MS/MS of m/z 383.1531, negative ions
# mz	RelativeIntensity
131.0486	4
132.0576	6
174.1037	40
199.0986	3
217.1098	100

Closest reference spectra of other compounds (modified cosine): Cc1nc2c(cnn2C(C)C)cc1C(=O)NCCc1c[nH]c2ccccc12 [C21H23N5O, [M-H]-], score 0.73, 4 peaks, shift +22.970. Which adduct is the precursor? [M-H]-. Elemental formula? C20H21FN4O3. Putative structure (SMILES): Cc1nc2c(cnn2C(C)C)cc1C(=O)NCC(C(=O)O)c1ccc(F)cc1. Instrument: Bruker timsTOF Pro 2. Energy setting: 40 eV. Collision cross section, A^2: 201.1.
